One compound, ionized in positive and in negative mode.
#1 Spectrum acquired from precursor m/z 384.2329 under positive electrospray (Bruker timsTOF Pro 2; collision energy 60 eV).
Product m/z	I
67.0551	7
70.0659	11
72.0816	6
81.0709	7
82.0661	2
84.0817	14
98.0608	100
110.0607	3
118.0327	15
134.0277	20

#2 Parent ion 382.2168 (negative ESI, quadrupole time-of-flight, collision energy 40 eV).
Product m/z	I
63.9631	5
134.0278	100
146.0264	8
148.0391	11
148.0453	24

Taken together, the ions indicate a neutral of 383.2256 from 384.2329 as [M+H]+, 383.2241 from 382.2168 as [M-H]-.
Formula	C19H33N3O3S
Fragments	from the [M+H]+ precursor, 134.0277 C4H8NO2S+; 118.0327 C4H8NOS+; 98.0608 C5H8NO+; 84.0817 C5H10N+; 70.0659 C4H8N+
Name	N-(2-cyclohexylcyclopropyl)-4-(pyrrolidine-1-sulfonyl)piperidine-1-carboxamide
Smiles	O=C(NC1CC1C1CCCCC1)N1CCC(S(=O)(=O)N2CCCC2)CC1
